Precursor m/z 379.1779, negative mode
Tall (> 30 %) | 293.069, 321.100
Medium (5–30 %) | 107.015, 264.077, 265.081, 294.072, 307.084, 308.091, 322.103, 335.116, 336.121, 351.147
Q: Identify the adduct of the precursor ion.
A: [M-H]-
Q: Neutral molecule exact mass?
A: 380.1848
Q: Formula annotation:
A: C21H24N4O3
Q: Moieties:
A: amide; methoxy; benzene ring; pyridine
Q: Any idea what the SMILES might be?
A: COc1cc(C(=O)Nc2ccc3nnc(C4CCC4)n3c2)ccc1OC(C)C
Q: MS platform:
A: Bruker timsTOF Pro 2
Q: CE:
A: 40 eV
Q: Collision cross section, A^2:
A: 206.7
